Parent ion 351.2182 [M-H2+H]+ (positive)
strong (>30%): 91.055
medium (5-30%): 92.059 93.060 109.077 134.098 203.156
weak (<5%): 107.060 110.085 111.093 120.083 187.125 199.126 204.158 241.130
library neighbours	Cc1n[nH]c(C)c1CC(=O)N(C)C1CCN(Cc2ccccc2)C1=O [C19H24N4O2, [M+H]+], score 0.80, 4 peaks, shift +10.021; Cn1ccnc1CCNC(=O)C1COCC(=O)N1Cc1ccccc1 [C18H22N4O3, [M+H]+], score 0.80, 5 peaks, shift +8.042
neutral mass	352.2263
candidate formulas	C13H30ClFN8 (-0.1 ppm), C21H28N4O (+0.7 ppm), C15H30F2N4O3 (-5.7 ppm), C19H38Cl2O (-9.6 ppm); 27 CHNOPSFCl formulas within 10 ppm
formula	C21H28N4O
fragments	203.156 C13H19N2+, 134.098 C9H12N+, 109.077 C6H9N2+, 93.060 C6H7N+, 91.055 C7H7+
groups	amide; tertiary amine; benzene ring; pyrrolidine; pyrazole
smiles	c1ccccc1CN1CC2CN(C(=O)CCc3c(C)n[nH]c3C)CC2C1
instrument	Bruker timsTOF Pro 2
collision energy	40 eV
ccs	180.8
